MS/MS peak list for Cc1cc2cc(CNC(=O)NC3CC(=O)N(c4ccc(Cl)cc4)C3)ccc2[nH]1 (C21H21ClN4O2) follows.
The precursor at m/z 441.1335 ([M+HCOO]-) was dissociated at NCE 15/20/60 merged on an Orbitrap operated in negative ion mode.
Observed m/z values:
30-100%: 192.0212	395.1276 [C21H20ClN4O2-]. 5-30%: 44.9976. 0-5%: 41.9980 [CNO-]	59.0245 [CH3N2O-]	174.0551	193.0163	252.0535 [C11H11ClN3O2-].
